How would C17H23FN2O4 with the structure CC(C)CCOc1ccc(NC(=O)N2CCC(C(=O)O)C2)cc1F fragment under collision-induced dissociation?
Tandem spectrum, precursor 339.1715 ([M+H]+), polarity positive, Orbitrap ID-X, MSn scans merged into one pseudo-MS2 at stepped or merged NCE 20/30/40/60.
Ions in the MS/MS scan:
41.0386 27
45.0335 30
68.0493 73
69.0333 153
70.0649 773
98.0599 975
116.0705 999
126.0347 23
142.0498 57
160.0604 113
278.1555 60
339.1713 374
